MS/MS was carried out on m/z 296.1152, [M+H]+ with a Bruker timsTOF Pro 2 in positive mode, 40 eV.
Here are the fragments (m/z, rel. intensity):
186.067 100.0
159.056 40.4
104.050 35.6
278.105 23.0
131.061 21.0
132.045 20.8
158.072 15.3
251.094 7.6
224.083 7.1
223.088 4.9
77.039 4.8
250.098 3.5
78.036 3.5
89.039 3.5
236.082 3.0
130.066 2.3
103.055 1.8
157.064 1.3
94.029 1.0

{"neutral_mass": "295.1069", "precursor_ion": "C15H14N5O2+", "fragments": "278.105 C15H12N5O+, 186.067 C10H8N3O+, 104.050 C7H6N+", "neutral_losses": "H2O (water) to 278.105", "diagnostic_ions": "77.039 = phenyl", "formula": "C15H13N5O2", "rdbe": "12", "groups": "amide; phenol; benzene ring; pyridine", "smiles": "Cc1cc(C(=O)Nc2cnccc2O)ccc1-n1cncn1"}
